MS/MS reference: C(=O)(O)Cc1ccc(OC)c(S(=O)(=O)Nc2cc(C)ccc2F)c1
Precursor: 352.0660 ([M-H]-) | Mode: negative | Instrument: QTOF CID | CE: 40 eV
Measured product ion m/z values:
65.001	8
105.034	78
119.049	56
124.057	19
168.996	100
184.023	9
192.083	14
256.043	11
257.056	17
277.058	61
278.049	6
